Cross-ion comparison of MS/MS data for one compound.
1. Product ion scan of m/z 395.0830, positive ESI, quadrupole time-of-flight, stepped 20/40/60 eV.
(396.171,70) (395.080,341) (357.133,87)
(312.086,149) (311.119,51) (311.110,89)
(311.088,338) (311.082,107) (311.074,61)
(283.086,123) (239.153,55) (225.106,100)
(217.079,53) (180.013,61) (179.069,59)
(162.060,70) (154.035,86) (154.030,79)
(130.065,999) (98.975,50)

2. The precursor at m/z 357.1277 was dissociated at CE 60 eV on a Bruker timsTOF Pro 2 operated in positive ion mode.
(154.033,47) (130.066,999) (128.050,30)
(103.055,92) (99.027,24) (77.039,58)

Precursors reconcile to 356.1198 from 395.0830 as [M+K]+, 356.1204 from 357.1277 as [M+H]+.
- State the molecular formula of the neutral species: C19H20N2O3S
- Fragment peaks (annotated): from the [M+K]+ precursor, 311.119 C18H19N2OS+; 130.065 C9H8N+
- Annotation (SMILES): CCOC(=O)c1cc(CC)sc1NC(=O)Cc1c[nH]c2ccccc12
